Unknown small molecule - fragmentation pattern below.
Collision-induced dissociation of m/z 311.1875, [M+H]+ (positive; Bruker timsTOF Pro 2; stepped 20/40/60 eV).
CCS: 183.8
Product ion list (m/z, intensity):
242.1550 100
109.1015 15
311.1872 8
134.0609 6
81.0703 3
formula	C18H22N4O
smiles	O=C(NCC12CCC(CC1)C2)c1ccccc1Cn1cncn1
